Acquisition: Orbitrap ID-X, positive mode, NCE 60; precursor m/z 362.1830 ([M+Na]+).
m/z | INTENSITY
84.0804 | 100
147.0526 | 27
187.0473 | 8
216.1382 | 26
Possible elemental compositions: C10H23F2N9O2 (-1.5 ppm), C20H25N3O2 (-2.6 ppm), C11H27FN7O2P (-3.0 ppm), C13H30FN5S2 (+3.3 ppm), C14H30ClN3O4 (+3.8 ppm); 14 CHNOPSFCl formulas within 5 ppm. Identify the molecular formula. C20H25N3O2. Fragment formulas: 216.1382 C14H18NO+, 147.0526 C6H8N2NaO+, 84.0804 C5H10N+. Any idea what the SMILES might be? Cc1cc(C)nc(OC2CCCN(C(=O)CCc3ccccc3)C2)n1.
